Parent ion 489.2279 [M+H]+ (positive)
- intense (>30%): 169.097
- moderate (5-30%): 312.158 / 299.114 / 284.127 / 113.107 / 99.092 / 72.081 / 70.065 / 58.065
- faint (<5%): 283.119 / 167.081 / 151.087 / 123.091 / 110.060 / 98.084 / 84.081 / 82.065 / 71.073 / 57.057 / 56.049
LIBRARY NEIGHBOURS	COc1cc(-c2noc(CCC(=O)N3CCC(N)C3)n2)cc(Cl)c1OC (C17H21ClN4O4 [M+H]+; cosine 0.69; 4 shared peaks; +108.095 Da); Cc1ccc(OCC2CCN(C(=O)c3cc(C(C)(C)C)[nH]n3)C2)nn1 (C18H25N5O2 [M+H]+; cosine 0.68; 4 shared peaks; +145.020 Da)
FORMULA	C23H32N6O4S
CLASS	Benzenoids > Benzene and substituted derivatives > Benzenesulfonamides
SMILES	CCCc1nc(C)c2c(=O)nc(-c3cc(S(=O)(=O)N4CCN(CC)CC4)ccc3OCC)[nH]n12
INSTRUMENT	Orbitrap ID-X
COLLISION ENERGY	60% (normalized)
